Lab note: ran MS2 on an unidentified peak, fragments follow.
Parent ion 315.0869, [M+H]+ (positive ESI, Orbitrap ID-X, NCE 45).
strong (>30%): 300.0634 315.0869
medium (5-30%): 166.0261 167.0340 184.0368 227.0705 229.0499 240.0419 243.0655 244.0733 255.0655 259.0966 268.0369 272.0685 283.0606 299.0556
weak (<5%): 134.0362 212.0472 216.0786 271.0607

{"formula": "C17H14O6", "smiles": "COc1ccc(-c2coc3cc(O)c(OC)cc3c2=O)cc1O", "name": "Odoratin"}
